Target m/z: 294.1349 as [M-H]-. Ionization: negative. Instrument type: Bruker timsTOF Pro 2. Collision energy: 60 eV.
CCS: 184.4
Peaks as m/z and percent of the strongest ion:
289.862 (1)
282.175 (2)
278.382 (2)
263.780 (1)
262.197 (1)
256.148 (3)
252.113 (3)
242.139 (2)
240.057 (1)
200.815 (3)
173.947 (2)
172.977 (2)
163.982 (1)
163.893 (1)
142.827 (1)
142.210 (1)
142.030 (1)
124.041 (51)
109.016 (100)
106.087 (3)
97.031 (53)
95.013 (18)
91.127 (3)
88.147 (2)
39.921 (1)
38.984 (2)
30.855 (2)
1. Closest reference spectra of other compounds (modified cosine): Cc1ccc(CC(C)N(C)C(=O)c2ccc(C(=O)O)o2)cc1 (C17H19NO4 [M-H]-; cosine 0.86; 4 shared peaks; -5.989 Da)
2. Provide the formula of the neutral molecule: C15H21NO5
3. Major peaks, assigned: 124.041 C6H6NO2-, 97.031 C5H5O2-, 95.013 C5H3O2-
4. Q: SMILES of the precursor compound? CCOC1CC(N(C)C(=O)c2ccc(C(=O)O)o2)C1(C)C
